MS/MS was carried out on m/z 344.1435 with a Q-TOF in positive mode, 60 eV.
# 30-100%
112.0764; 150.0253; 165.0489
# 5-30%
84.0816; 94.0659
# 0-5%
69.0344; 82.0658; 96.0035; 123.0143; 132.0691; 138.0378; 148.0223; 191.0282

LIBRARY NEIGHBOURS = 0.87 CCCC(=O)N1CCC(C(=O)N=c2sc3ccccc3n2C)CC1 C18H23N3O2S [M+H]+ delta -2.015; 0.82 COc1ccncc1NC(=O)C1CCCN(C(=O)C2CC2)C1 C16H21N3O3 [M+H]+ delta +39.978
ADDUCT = [M+H]+
CANDIDATE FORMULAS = C9H23FN7O2PS (+1.9 ppm), C18H21N3O2S (+2.3 ppm), C23H21NS (-9.5 ppm); 60 CHNOPSFCl formulas within 10 ppm
FORMULA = C18H21N3O2S
FRAGMENTS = 165.0489 C8H9N2S+; 150.0253 C7H6N2S+; 148.0223 C8H6NS+; 112.0764 C6H10NO+; 94.0659 C6H8N+; 84.0816 C5H10N+
DIAGNOSTIC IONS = 84.0816 = tetrahydropyridinium (piperidine type)
GROUPS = amide; benzene ring; piperidine; thiazole
SMILES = Cn1c(=NC(=O)C2CCN(C(=O)C3CC3)CC2)sc2ccccc21
NAME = 1-cyclopropanecarbonyl-N-(3-methyl-2,3-dihydro-1,3-benzothiazol-2-ylidene)piperidine-4-carboxamide
